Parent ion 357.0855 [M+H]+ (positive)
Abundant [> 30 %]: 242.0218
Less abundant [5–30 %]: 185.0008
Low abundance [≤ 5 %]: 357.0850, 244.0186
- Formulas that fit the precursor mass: C11H18FN2O8P (-0.7 ppm), C15H17ClN2O6 (+2.0 ppm), C14H22Cl2O6 (-3.1 ppm), C10H17ClF4N2O5 (+5.6 ppm); 137 CHNOPSFCl formulas within 10 ppm
- what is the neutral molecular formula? C15H17ClN2O6
- Structure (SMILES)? COc1cc(C(=O)N2CCCC2C(=O)O)cc(Cl)c1OCC(N)=O
- Which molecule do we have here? (2R)-1-[4-(carbamoylmethoxy)-3-chloro-5-methoxybenzoyl]pyrrolidine-2-carboxylic acid
- Which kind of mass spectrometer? Bruker timsTOF Pro 2
- Collision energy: 20 eV
- CCS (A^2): 172.5
